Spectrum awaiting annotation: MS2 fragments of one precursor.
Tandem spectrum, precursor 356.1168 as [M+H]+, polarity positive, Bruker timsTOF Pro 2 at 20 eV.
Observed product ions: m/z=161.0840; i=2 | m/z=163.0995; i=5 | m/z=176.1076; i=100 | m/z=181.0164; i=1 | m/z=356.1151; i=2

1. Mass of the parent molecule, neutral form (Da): 355.1088
2. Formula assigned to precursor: C19H19ClN3O2+
3. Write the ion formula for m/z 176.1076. C11H14NO+
4. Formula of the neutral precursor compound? C19H18ClN3O2
5. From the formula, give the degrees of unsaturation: 12
6. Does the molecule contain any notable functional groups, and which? methoxy; aniline nitrogen; benzene ring; aryl chloride
7. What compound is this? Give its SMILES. COc1ccc2c(c1NCc1nnc(-c3ccccc3Cl)o1)CCC2
